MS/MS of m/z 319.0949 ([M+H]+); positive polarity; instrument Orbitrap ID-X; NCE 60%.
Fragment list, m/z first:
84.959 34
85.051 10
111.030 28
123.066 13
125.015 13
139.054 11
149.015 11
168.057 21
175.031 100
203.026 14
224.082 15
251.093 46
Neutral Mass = 318.0884
Precursor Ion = C15H16ClN4O2+
Fragments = 251.093 C14H11N4O+, 224.082 C13H10N3O+, 203.026 C12H8ClO+, 175.031 C11H8Cl+, 139.054 C11H7+, 125.015 C7H6Cl+, 123.066 C5H7N4+, 85.051 C2H5N4+
Diagnostic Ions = 125.015 = chlorobenzyl
Formula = C15H15ClN4O2
Rdbe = 10
Groups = ester; methoxy; guanidine; benzene ring; aryl chloride
Smiles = c1ccc(Cl)c(C2C(C(=O)OC)=C(CC)N=C3N=CNN32)c1
